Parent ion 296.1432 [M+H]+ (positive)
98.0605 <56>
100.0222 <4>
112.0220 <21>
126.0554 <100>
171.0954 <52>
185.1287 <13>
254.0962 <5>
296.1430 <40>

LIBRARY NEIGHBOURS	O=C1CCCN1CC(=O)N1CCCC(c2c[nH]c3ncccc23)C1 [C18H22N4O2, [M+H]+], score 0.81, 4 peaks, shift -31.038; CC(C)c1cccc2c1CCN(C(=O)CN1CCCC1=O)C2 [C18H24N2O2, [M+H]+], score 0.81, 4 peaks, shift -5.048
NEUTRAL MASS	295.1354
FORMULA	C14H21N3O2S
FRAGMENTS	185.1287 C9H17N2O2+; 171.0954 C8H15N2S+; 126.0554 C6H8NO2+; 112.0220 C5H6NS+; 98.0605 C5H8NO+
GROUPS	amide; lactam; thiazole
SMILES	C(=O)(CN1CCCC1=O)N(CCc1nccs1)C(C)C
INSTRUMENT	Bruker timsTOF Pro 2
COLLISION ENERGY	20 eV
CCS	162.1
